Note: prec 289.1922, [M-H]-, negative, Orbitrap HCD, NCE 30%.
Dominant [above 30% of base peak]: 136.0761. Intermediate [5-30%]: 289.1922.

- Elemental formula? C17H26N2O2
- Structure, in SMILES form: Oc1ccc(CC)cc1NC(=O)CC(C)C1CCCNC1
